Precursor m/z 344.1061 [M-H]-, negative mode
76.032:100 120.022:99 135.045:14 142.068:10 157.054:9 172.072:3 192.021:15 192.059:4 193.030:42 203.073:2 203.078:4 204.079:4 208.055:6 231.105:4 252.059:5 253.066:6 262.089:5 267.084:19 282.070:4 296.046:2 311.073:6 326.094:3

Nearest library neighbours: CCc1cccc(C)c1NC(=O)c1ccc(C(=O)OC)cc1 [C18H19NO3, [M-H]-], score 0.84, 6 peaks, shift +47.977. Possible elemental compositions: C12H19F4N3O2S (-0.1 ppm), C19H20ClNO3 (+0.6 ppm), C11H20N7O2PS (-0.9 ppm), C15H18F3N3OS (+3.2 ppm), C13H18F2N5O2P (-9.4 ppm); 76 CHNOPSFCl formulas within 10 ppm. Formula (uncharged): C19H20ClNO3. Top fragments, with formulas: 192.021 C10H7ClNO-, 135.045 C8H7O2-, 76.032 C6H4-. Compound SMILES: C(C)c1c(Cl)ccc(CC)c1NC(=O)c1cccc(C(=O)OC)c1. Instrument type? Bruker timsTOF Pro 2. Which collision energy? 60 eV. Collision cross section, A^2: 185.8.
